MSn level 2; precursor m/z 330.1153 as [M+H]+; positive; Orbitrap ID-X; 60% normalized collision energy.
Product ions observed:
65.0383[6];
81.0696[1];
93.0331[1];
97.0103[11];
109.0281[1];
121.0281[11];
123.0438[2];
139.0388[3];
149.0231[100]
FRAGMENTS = 149.0231 C8H5O3+; 121.0281 C7H5O2+; 97.0103 C5H5S+
FORMULA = C18H19NO3S
RDBE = 10
SMILES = O1COc2cc(C(=O)NCC3(c4ccsc4)CCCC3)ccc21
